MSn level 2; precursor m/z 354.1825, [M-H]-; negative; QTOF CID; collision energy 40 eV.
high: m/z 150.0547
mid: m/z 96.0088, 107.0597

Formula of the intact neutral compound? C20H25N3O3. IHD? 10. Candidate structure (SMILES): Cc1cccc(NC(=O)C(CC(C)C)N2C(=O)C3CC=CCC3C2=O)n1.
